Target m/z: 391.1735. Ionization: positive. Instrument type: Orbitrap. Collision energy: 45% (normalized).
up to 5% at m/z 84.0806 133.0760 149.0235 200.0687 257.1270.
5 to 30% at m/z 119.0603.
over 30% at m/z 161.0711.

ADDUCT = [M+H]+
FORMULA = C20H21F3N4O
PRECURSOR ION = C20H22F3N4O+
FRAGMENTS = 161.0711 C9H9N2O+; 119.0603 C7H7N2+
CLASS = Organoheterocyclic compounds > Diazinanes > Piperazines
SMILES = N1(CCn2c(=O)[nH]c3ccccc32)CCN(c2cccc(C(F)(F)F)c2)CC1
NAME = Flibanserin
